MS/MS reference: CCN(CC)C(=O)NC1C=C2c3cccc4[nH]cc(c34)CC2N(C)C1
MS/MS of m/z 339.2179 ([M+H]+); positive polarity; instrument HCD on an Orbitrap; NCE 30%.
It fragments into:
180.081	25 C13H10N+
192.081	97 C14H10N+
194.096	24 C14H12N+
221.107	186 C15H13N2+
223.123	1000 C15H15N2+
266.129	29 C16H16N3O+
